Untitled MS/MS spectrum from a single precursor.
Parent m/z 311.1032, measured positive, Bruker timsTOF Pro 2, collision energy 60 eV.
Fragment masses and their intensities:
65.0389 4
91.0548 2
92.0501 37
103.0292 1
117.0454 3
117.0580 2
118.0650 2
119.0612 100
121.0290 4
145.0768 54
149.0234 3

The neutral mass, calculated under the [M+H]+ assumption, is 311.1032 - 1.0073 = 310.0959 Da.
At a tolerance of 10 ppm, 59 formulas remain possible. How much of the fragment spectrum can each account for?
C17H14N2O4 +1.8 ppm, 97%
C12H15ClN6O2 +4.6 ppm, 98%
C11H15N6O3P +5.2 ppm, 98%
C10H11FN8O3 +6.8 ppm, 98%
Fragment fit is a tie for C17H14N2O4 and C12H15ClN6O2. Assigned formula C17H14N2O4 (+1.8 ppm, RDBE 12).
How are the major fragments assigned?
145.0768 C9H9N2+, loss of C8H6O4
121.0290 C7H5O2+, loss of C10H10N2O2
119.0612 C7H7N2+, loss of C10H8O4
117.0454 C7H5N2+, loss of C10H10O4
65.0389 C5H5+, loss of C12H10N2O4
Fragments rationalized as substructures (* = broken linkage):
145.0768 *Cc1cn2cc(C)ccc2n1
121.0290 *c1ccc2c(c1)OCO2
119.0612 *c1ccc2nc(*)cn2c1
117.0454 *c1ccc2nc(*)cn2c1
This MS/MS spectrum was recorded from Cc1ccc2nc(COC(=O)c3ccc4c(c3)OCO4)cn2c1, which has the formula C17H14N2O4.
